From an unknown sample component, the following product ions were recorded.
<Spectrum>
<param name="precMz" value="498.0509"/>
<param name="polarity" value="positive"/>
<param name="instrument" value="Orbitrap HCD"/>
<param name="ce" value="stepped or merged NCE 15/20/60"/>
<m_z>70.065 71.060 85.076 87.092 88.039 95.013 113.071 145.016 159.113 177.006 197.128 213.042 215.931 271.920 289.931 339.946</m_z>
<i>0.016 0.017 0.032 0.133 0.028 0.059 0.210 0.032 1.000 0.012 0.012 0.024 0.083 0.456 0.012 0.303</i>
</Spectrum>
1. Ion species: [M+H]+
2. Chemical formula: C19H20IN3O5
3. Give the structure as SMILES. c1cc(NC(=O)c2ccco2)c(C(=O)N2CCN(C(=O)OCC)CC2)cc1I
